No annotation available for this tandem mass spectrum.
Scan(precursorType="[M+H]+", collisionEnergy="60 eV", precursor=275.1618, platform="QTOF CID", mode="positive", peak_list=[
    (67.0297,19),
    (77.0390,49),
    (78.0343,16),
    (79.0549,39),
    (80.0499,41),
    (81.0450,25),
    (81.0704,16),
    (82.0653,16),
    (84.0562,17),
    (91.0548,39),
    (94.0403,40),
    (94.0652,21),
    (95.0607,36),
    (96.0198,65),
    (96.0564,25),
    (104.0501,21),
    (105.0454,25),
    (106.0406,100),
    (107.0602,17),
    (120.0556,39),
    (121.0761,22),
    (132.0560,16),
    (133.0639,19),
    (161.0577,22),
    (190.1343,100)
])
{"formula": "C13H18N6O", "smiles": "O=C(Nc1cc(C2CCCCCC2)[nH]n1)c1c[nH]nn1", "name": "N-(5-cycloheptyl-1H-pyrazol-3-yl)-1H-1,2,3-triazole-4-carboxamide"}
